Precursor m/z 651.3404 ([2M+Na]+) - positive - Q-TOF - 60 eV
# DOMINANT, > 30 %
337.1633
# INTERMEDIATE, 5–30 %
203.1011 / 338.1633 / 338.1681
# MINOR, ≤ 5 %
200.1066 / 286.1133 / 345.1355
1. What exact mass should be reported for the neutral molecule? 314.1743
2. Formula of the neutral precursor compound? C17H22N4O2
3. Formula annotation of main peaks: 337.1633 C17H22N4NaO2+
4. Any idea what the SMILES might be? COc1ccc(C2CCCN2C(=O)NCc2c[nH]nc2C)cc1
